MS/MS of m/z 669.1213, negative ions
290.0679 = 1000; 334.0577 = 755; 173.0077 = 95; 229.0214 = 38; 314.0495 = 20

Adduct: [2M-H]-
Formula: C13H15F2NO5S
Fragments: 173.0077 C7H6FO2S-
Smiles: Cc1cc(S(=O)(=O)N2CCOCC2CC(=O)O)c(F)cc1F
Instrument: Bruker timsTOF Pro 2
Collision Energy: 20/40/60 eV combined
Ccs: 227.2
